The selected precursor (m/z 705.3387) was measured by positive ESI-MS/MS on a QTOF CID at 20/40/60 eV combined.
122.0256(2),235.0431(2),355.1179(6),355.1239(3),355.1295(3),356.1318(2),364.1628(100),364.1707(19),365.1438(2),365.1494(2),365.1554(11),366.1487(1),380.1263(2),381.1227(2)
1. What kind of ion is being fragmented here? [2M+Na]+
2. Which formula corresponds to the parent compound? C19H23N3O3
3. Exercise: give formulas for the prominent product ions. 364.1628 C19H23N3NaO3+
4. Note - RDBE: 10
5. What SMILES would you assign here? Cc1noc(C)c1CCN1C(=O)NC(C)(CCc2ccccc2)C1=O
6. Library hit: 3-[2-(3,5-dimethyl-1,2-oxazol-4-yl)ethyl]-5-methyl-5-(2-phenylethyl)imidazolidine-2,4-dione
